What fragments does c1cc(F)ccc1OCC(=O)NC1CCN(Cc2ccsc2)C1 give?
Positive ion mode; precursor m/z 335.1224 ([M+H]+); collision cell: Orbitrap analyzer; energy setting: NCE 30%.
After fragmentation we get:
peaks = [(68.0490, 5), (97.0100, 100), (155.0637, 2), (181.0432, 13), (195.0953, 6), (209.0747, 3), (237.1030, 5), (335.1224, 26)]
